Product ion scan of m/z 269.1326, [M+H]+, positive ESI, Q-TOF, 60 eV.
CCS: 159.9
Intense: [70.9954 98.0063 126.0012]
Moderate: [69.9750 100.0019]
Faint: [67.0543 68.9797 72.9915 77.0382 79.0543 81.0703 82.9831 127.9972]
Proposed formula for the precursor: C13H21N2O2S+
Proposed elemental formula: C13H20N2O2S
Determine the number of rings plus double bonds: 5
Identify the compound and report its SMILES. N1(C(=O)c2cc(C)sn2)CCCC(CCO)CC1
